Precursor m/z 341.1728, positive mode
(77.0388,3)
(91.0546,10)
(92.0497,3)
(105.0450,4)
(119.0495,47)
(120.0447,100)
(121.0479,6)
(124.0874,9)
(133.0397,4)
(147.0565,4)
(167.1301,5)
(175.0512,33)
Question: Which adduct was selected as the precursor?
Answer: [M+H]+
Question: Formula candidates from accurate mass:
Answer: C14H29FN2O2S2 (+0.2 ppm), C15H33O2PS2 (-1.3 ppm), C17H20N6O2 (+2.2 ppm), C13H28N2O6S (-3.8 ppm), C15H19F3N6 (+9.4 ppm); 49 CHNOPSFCl formulas within 10 ppm
Question: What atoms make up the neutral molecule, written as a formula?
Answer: C17H20N6O2
Question: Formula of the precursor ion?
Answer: C17H21N6O2+
Question: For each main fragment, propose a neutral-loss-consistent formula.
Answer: 175.0512 C9H7N2O2+, 167.1301 C8H15N4+, 133.0397 C7H5N2O+, 124.0874 C6H10N3+, 105.0450 C6H5N2+
Question: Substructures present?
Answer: amide; furan; pyrazole
Question: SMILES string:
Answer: Cc1ccc(-c2cc(C(=O)N3CCn4c(nnc4C(C)C)C3)[nH]n2)o1
Question: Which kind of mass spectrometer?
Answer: Bruker timsTOF Pro 2
Question: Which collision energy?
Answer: 60 eV
Question: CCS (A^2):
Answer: 190.2
